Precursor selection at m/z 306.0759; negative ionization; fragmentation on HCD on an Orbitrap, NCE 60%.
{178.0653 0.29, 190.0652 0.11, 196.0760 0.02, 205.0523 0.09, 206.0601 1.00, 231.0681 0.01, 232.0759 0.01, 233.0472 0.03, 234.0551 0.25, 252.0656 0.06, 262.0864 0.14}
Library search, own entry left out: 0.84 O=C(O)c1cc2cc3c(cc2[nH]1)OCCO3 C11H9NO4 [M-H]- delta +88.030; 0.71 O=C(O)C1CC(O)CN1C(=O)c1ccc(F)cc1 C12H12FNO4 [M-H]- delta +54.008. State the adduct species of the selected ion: [M-H]-. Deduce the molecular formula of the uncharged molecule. C18H13NO4. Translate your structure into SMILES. O=C(O)c1cc(-c2ccc3c(c2)OCCO3)nc2ccccc12. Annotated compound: 2-(2,3-dihydro-1,4-benzodioxin-6-yl)quinoline-4-carboxylic acid.
